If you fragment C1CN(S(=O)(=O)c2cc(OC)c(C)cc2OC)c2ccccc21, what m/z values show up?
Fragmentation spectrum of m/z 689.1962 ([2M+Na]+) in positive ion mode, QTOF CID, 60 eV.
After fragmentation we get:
strong (>30%): 141.0550 239.0364 356.0929
medium (5-30%): 173.0573
CCS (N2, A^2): 253.2
